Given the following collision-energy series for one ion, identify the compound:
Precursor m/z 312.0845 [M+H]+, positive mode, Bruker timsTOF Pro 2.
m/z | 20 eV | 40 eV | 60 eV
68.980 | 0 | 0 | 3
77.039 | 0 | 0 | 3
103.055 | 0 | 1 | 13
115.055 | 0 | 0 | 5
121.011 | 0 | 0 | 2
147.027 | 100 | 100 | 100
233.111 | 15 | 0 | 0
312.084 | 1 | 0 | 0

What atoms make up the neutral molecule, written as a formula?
C13H17N3O2S2
SMILES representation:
NS(=O)(=O)N1CCN(Cc2cc3ccccc3s2)CC1
Compound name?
4-[(1-benzothiophen-2-yl)methyl]piperazine-1-sulfonamide
